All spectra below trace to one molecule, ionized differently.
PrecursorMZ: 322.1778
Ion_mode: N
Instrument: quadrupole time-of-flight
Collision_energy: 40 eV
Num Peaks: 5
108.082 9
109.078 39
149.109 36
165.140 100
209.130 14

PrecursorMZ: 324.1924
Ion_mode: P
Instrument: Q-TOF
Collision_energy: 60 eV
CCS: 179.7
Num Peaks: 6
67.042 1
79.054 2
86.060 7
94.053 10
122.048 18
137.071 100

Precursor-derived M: 323.1851 from 322.1778 as [M-H]-, 323.1851 from 324.1924 as [M+H]+.
Q: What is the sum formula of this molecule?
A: C16H25N3O4
Q: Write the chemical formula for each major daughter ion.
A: from the [M-H]- precursor, 165.140 C10H17N2-; 149.109 C9H13N2-; 109.078 C6H9N2-; 108.082 C7H10N-
Q: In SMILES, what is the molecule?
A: O=C(c1cc(C(C)C)n(C(C)(C)C)n1)N1CCOCC1C(=O)O
Q: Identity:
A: 4-[1-tert-butyl-5-(propan-2-yl)-1H-pyrazole-3-carbonyl]morpholine-3-carboxylic acid
